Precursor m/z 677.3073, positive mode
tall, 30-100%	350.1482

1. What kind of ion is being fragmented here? [2M+Na]+
2. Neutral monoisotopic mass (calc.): 327.1583
3. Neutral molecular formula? C18H21N3O3
4. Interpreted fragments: 350.1482 C18H21N3NaO3+
5. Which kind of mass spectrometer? Bruker timsTOF Pro 2
6. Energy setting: 40 eV
7. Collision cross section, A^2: 256.4
